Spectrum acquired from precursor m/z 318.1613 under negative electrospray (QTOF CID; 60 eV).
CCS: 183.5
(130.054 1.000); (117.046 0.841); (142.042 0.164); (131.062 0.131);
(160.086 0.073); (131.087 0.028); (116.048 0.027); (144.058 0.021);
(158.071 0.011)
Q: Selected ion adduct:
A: [M-H]-
Q: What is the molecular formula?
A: C20H21N3O
Q: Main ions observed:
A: 142.042 C8H4N3-, 130.054 C8H6N2-, 117.046 C7H5N2-
Q: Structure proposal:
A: c1ccc(C2(C(=O)N(C)Cc3nc4ccccc4[nH]3)CC2)cc1C
